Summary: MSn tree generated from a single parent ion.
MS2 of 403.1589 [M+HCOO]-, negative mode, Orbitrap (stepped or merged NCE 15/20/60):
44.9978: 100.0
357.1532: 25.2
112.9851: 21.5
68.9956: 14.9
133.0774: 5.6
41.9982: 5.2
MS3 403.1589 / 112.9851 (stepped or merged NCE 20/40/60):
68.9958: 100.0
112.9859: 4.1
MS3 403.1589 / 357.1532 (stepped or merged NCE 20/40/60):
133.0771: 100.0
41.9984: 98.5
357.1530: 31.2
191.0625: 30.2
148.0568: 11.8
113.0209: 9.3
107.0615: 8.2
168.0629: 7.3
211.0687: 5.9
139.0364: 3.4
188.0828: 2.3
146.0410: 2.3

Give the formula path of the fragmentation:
C20H21F2N4O3-, minus CH2O2 gives C19H19F2N4O-
formula	C19H20F2N4O
smiles	C1c2c(F)ccc(F)c2CCN1C(=O)NCCc1cnc(C2CC2)nc1
